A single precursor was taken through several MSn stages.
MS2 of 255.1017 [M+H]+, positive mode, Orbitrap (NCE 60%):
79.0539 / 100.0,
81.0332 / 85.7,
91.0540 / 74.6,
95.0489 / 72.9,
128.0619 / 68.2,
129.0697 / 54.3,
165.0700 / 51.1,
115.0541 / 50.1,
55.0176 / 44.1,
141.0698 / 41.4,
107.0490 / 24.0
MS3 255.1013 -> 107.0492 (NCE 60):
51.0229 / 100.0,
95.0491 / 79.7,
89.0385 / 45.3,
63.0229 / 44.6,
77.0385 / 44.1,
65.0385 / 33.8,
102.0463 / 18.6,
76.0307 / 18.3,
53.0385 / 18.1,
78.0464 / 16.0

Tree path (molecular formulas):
C16H15O3+ -(C9H8O2)-> C7H7O+
{"formula": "C16H14O3", "smiles": "c1ccc(C=C2CCCC(=Cc3ccco3)C2=O)o1"}
